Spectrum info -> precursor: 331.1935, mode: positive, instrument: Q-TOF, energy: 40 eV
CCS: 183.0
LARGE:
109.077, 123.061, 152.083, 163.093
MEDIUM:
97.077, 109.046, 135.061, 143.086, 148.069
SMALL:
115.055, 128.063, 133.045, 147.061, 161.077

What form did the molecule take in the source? [M+H]+. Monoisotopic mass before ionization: 330.1856. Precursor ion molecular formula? C18H24FN4O+. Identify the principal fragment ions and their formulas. 163.093 C11H12F+; 161.077 C11H10F+; 152.083 C7H10N3O+; 148.069 C10H9F+; 135.061 C9H8F+; 123.061 C8H8F+; 109.046 C7H6F+; 97.077 C5H9N2+. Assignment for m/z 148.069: C10H9F+. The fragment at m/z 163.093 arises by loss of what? C7H12N4O. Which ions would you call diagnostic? 109.046 = fluorobenzyl. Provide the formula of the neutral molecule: C18H23FN4O. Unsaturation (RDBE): 9. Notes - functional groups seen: urea, benzene ring, pyrazole, aryl fluoride. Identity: 1-[cyclopropyl(4-fluoro-3-methylphenyl)methyl]-3-[(1,5-dimethyl-1H-pyrazol-4-yl)methyl]urea. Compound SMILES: Cc1cc(C(NC(=O)NCc2cnn(C)c2C)C2CC2)ccc1F.
